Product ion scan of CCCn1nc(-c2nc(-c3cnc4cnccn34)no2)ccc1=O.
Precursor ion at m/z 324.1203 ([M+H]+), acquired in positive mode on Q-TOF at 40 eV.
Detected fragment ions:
95.0131; 4 / 145.0514; 33 C7H5N4+ / 160.0623; 15 C7H6N5+ / 161.0467; 100 C7H5N4O+ / 165.0665; 3 / 267.0631; 7 / 282.0744; 55 C12H8N7O2+ / 324.1214; 32 C15H14N7O2+
